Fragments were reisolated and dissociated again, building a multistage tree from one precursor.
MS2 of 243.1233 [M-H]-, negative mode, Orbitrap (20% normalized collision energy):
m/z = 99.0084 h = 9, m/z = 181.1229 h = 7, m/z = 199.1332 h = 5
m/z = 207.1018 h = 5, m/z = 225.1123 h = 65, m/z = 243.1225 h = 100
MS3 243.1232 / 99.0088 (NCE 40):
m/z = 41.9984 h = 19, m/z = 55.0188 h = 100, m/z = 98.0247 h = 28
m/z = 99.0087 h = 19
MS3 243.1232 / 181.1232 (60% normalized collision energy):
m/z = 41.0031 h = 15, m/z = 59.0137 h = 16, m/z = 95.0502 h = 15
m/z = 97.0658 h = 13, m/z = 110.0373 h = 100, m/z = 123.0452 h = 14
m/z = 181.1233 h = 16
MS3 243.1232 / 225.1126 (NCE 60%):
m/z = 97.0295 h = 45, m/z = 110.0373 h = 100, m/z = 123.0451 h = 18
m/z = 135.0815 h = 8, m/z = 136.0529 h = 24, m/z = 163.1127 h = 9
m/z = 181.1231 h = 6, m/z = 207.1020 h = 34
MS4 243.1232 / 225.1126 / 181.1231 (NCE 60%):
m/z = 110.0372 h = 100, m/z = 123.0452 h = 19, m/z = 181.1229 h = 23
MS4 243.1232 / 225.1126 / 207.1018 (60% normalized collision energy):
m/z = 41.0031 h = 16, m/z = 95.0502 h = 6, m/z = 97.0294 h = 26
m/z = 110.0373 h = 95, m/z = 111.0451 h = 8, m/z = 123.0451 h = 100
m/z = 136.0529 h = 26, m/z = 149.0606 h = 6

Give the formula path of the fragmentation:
C12H19O5-, minus C8H16O2 gives C4H3O3-
C12H19O5-, minus CH2O3 gives C11H17O2-
C12H19O5-, minus H2O gives C12H17O4-, minus CO2 gives C11H17O2-
C12H19O5-, minus H2O gives C12H17O4-, minus H2O gives C12H15O3-
Q: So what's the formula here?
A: C12H20O5
Q: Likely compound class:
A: Organic acids and derivatives > Keto acids and derivatives > Medium-chain keto acids and derivatives
Q: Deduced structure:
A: O=C(O)CCCCCCCC(=O)CCC(=O)O
Q: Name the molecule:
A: 4-Oxododecanedioic acid
Q: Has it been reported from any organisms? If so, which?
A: Fusarium fujikuroi
